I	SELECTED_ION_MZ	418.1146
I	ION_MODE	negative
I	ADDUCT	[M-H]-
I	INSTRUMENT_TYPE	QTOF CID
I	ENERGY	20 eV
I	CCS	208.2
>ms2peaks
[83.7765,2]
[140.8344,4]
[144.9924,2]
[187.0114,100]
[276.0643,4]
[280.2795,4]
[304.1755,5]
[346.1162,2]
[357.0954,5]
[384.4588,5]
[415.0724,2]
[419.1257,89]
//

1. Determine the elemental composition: C19H19F2N5O2S
2. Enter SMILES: Cn1nc(C(F)F)c2cc(C(=O)NC3CCN(c4ccccc4C(N)=O)C3)sc21
